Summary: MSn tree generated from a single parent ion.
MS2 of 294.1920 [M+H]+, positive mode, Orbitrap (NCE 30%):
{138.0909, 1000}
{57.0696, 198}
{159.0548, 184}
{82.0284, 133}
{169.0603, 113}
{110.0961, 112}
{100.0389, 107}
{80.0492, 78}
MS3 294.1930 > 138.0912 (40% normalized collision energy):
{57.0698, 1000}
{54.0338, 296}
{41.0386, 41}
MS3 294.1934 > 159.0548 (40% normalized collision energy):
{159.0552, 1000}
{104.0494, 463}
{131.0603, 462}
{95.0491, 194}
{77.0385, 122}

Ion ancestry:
C14H24N5O2+ -(C6H12N4O)-> C8H12NO+
Formula	C14H23N5O2
Smiles	COCC(N)Cc1cn(Cc2coc(C(C)(C)C)n2)nn1
